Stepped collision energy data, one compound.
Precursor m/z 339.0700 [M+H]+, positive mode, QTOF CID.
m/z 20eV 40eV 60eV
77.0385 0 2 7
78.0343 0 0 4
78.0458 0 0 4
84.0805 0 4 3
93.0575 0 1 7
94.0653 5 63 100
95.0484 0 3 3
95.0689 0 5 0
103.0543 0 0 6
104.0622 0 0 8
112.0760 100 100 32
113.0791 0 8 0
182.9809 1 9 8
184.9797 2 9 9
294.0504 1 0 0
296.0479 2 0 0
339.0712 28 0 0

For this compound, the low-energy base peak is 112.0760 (C6H10NO+) and the high-energy base peak is 94.0653 (C6H8N+).
Q: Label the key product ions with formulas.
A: 112.0760 C6H10NO+; 94.0653 C6H8N+
Q: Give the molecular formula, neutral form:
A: C15H19BrN2O2
Q: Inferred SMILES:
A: Cc1c(Br)cccc1CNC(=O)C1CC2OCCC2N1
